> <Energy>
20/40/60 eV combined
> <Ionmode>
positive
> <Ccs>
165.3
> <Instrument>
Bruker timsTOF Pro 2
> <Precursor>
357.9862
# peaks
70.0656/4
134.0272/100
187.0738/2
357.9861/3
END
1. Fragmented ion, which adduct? [M+H]+
2. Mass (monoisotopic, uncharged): 356.9783
3. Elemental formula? C12H12BrN3O3S
4. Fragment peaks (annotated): 134.0272 C4H8NO2S+, 70.0656 C4H8N+
5. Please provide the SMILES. C1CCN(Cc2nc(-c3ccccc3Br)no2)S1(=O)=O
